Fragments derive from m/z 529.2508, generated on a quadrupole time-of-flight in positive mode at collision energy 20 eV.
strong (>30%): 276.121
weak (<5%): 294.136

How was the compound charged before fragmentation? [2M+Na]+. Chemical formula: C13H19NO4. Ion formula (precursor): C26H38N2NaO8+. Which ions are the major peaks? 276.121 C13H19NNaO4+.
